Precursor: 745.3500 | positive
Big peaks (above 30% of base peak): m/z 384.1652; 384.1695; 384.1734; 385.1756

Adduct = [2M+Na]+
Neutral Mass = 361.1790
Formula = C22H23N3O2
Instrument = Bruker timsTOF Pro 2
Collision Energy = 20 eV
Ccs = 270.2
